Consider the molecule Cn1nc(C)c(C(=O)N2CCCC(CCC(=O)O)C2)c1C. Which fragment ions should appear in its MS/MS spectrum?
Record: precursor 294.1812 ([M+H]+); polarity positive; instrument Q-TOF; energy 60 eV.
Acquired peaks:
**Strong, >30%** 137.0716 [C7H9N2O+]
**Medium, 5-30%** 79.0547 [C6H7+],96.0811 [C6H10N+],95.0862 [C7H11+],77.0391 [C6H5+],81.0702 [C6H9+]
**Weak, <5%** 109.0763 [C6H9N2+],93.0704 [C7H9+],80.0496 [C5H6N+],122.0478 [C6H6N2O+],91.0546 [C7H7+],123.0811 [C8H11O+]
CCS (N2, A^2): 166.9
